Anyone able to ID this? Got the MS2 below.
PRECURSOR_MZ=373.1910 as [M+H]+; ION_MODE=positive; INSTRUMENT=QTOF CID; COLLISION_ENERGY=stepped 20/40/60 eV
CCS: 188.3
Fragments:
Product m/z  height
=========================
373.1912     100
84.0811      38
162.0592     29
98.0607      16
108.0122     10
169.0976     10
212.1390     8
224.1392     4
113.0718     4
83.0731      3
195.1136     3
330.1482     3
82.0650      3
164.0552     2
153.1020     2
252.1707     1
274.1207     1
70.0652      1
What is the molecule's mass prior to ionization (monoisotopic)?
372.1831
Which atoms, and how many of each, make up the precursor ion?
C16H29N4O4S+
What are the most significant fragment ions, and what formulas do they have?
162.0592 C6H12NO2S+; 98.0607 C5H8NO+; 84.0811 C5H10N+
Annotate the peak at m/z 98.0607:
C5H8NO+
Identify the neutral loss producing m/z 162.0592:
C10H17N3O2
Which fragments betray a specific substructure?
84.0811 = tetrahydropyridinium (piperidine type)
Anyone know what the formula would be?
C16H28N4O4S
Number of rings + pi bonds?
5
Which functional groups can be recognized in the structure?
amide, tertiary amine, sulfonamide, piperidine, piperazine, pyrrolidine
Canonical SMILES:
CS(=O)(=O)N1CCC(N2CCN(C(=O)C(=O)N3CCCC3)CC2)CC1
